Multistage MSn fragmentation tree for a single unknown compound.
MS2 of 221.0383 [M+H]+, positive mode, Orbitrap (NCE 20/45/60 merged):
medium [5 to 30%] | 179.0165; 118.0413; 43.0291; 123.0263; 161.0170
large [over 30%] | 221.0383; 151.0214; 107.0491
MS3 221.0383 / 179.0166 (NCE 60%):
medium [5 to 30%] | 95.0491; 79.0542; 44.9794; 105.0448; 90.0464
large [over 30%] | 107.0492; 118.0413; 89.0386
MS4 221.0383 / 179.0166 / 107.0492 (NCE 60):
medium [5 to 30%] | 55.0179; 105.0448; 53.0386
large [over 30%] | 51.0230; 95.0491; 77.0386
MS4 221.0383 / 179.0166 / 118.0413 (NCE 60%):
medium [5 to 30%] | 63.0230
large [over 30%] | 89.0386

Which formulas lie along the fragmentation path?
C10H9N2O2S+, minus CH2N2 gives C9H7O2S+, minus CHOS gives C8H6O+
FORMULA	C10H8N2O2S
CLASS	1-hydroxy-2-unsubstituted benzenoids
SMILES	NC1=NC(=O)C(=Cc2ccc(O)cc2)S1
